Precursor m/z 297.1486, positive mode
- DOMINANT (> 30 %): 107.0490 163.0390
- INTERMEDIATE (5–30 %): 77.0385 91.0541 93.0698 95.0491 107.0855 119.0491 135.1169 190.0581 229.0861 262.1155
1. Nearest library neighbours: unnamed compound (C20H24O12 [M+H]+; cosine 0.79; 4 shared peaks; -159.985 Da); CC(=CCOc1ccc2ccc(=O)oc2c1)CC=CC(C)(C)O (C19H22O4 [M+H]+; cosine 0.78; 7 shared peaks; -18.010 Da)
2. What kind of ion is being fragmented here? [M+H-H2O]+
3. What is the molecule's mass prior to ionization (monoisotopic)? 314.1518
4. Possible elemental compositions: C19H22O4 (+0.3 ppm), C11H24ClFN4O3 (-0.7 ppm), C12H19F5N4 (-3.5 ppm); 18 CHNOPSFCl formulas within 5 ppm
5. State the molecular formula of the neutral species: C19H22O4
6. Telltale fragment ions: 77.0385 = phenyl
7. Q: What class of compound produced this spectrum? Prenol lipids / Terpene lactones
8. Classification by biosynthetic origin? Shikimates and Phenylpropanoids / Coumarins / Simple coumarins
9. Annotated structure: CC(C)=CC(O)CC(C)=CCOc1ccc2ccc(=O)oc2c1
10. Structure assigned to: Anisocoumarin h
11. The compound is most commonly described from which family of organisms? Rutaceae
12. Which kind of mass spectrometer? Orbitrap ID-X, MSn scans merged into one pseudo-MS2
13. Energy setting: merged NCE 15/20/40/60
